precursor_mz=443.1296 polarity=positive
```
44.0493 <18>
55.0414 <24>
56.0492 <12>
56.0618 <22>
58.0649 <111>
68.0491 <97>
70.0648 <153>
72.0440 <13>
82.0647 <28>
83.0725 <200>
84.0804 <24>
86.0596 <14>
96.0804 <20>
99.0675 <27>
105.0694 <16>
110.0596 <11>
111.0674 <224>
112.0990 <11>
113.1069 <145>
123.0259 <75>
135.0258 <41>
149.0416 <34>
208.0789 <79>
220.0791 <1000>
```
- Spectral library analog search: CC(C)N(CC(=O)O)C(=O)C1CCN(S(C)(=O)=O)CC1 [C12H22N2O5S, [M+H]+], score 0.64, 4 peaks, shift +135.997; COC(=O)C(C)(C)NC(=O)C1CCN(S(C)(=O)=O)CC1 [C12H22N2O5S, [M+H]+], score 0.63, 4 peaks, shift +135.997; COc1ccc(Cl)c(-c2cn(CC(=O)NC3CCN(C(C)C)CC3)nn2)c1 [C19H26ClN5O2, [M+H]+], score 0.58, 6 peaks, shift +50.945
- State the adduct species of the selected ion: [M+H]+
- Which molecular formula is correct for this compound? C22H23ClN4O2S
- Assigned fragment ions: 220.0791 C12H14NOS+; 83.0725 C5H9N+; 70.0648 C4H8N+
- Present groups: amide, tertiary amine, thioether, benzene ring, aryl chloride
- SMILES: O=C(CSc1ccccc1)N1CCCN(Cc2nc(-c3ccc(Cl)cc3)no2)CC1
- Best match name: 1-(4-{[3-(4-CHLOROPHENYL)-1,2,4-OXADIAZOL-5-YL]METHYL}-1,4-DIAZEPAN-1-YL)-2-(PHENYLSULFANYL)ETHAN-1-ONE
- Instrument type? Orbitrap ID-X
- CE: 60% (normalized)
